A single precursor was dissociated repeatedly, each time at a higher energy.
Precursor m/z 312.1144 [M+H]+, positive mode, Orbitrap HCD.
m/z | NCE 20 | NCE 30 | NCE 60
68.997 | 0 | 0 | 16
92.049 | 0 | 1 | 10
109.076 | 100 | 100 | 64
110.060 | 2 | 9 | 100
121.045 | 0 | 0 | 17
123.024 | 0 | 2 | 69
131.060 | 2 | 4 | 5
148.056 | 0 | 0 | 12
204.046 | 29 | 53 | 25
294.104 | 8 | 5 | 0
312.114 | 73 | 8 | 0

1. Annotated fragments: 204.046 C11H7FNO2+; 148.056 C9H7FN+; 109.076 C6H9N2+; 92.049 C6H6N+
2. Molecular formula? C17H14FN3O2
3. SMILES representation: O=C(Cc1cc(-c2ccccc2F)on1)NCc1ccccn1
